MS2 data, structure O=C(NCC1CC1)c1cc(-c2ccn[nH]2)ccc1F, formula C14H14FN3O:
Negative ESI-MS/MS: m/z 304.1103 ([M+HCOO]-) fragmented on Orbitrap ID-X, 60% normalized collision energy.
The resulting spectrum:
strong, 30-100% at m/z 44.998	141.045 [C9H5N2-].
medium, 5-30% at m/z 161.051 [C9H6FN2-].
weak, 0-5% at m/z 114.034.
